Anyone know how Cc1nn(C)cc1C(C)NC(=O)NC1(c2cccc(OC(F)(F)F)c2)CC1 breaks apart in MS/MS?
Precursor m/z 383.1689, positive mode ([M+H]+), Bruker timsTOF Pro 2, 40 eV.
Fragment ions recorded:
97.0773 13 C5H9N2+
123.0926 100
166.0986 25
218.0798 3 C10H11F3NO+
CCS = 180.8
